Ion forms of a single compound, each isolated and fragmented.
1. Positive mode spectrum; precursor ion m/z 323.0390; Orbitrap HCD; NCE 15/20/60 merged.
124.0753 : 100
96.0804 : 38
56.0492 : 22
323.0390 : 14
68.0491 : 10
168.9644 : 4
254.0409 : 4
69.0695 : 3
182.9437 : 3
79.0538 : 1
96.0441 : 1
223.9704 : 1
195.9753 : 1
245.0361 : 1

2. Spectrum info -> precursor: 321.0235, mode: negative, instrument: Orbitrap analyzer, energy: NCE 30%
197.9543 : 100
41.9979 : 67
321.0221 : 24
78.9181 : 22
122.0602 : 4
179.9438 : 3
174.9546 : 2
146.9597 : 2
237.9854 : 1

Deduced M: 322.0317 from 323.0390 as [M+H]+; 322.0308 from 321.0235 as [M-H]-.
Q: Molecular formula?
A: C14H15BrN2O2
Q: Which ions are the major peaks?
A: from the [M-H]- precursor, 197.9543 C7H5BrNO-; 179.9438 C7H3BrN-; 122.0602 C7H8NO-; 78.9181 Br-; 41.9979 CNO-
Q: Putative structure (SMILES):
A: O=C(NC1CC(=O)N(C2CC2)C1)c1ccc(Br)cc1
